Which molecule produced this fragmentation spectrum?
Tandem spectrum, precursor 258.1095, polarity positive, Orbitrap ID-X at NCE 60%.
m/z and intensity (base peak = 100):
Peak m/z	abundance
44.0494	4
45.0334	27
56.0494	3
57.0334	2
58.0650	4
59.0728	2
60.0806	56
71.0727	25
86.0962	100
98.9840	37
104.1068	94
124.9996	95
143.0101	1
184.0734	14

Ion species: [M]+
Give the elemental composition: C8H21NO6P+
Proposed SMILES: C[N+](C)(C)CCOP(=O)(O)OCC(O)CO
Compound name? Choline Alfoscerate
